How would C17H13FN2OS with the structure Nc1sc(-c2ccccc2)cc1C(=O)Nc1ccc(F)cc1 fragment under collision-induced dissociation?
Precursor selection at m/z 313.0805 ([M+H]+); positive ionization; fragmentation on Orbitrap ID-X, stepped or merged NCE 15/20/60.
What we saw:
202.0321  100 C11H8NOS+
174.0371  10 C10H8NS+
147.0262  9
140.0494  6
130.0650  16
95.9901  7 C4H2NS+
